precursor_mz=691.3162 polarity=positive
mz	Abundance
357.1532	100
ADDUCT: [2M+Na]+
FORMULA: C16H22N4O4
PRECURSOR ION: C32H44N8NaO8+
FRAGMENTS: 357.1532 C16H22N4NaO4+
RDBE: 8
INSTRUMENT: Bruker timsTOF Pro 2
COLLISION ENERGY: 20/40/60 eV combined
CCS: 269.9
